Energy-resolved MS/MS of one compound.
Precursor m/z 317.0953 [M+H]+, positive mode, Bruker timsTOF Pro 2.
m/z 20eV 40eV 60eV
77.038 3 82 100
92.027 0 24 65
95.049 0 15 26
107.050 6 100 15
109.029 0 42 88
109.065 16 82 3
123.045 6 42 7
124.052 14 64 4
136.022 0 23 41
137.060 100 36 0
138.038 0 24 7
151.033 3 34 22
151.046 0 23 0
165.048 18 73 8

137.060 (C8H9O2+) is most intense at low collision energy but is overtaken by 77.038 (C6H5+) at high collision energy.
Fragments	165.048 C8H9N2S+; 151.046 C8H9NS+; 151.033 C7H7N2S+; 138.038 C7H8NS+; 137.060 C8H9O2+; 136.022 C7H6NS+; 124.052 C7H8O2+; 123.045 C7H7O2+
Formula	C16H16N2O3S
Smiles	O(CC(=O)Nc1sc(C)c(C)c1C#N)c1ccc(OC)cc1
